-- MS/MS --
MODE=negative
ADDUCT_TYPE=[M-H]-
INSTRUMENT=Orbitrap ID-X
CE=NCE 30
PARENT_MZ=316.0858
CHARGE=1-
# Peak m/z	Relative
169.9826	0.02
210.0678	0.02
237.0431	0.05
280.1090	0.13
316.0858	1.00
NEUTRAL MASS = 317.0931
PRECURSOR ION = C16H15ClN3O2-
NEUTRAL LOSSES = ClH (hydrogen chloride) to 280.1090
FORMULA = C16H16ClN3O2
GROUPS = amide; benzene ring; pyridine; aryl chloride
SMILES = CCCC(=O)Nc1ccc(Cl)c(NC(=O)c2ccncc2)c1
